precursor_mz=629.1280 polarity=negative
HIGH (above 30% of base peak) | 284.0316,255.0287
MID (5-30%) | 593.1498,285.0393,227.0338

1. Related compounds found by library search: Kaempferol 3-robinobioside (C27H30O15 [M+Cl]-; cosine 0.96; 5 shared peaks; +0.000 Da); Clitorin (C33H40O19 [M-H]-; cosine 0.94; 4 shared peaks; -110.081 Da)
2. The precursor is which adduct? [M+Cl]-
3. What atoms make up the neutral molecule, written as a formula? C27H30O15
4. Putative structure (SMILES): CC1OC(Oc2c(-c3ccc(O)cc3)oc3cc(O)cc(O)c3c2=O)C(OC2OC(CO)C(O)C(O)C2O)C(O)C1O
5. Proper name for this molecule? Kaempferol-3-O-glucosyl(1-2)rhamnoside
6. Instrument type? Orbitrap ID-X
7. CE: merged NCE 15/20/60
